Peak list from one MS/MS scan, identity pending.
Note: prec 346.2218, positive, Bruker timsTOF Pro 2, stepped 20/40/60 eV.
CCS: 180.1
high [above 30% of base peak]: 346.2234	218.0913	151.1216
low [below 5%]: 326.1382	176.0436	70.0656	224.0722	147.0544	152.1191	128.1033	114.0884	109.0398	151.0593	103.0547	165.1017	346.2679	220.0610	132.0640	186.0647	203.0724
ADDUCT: [M+Na]+
NEUTRAL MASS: 323.2321
FRAGMENTS: 218.0913 C11H12N3O2+, 176.0436 C6H7N3NaO2+, 151.1216 C7H16N2Na+
FORMULA: C16H29N5O2
GROUPS: tertiary amine; urea
SMILES: CCN1CCCN(C(=O)NCCCc2nc(C(C)C)no2)CC1
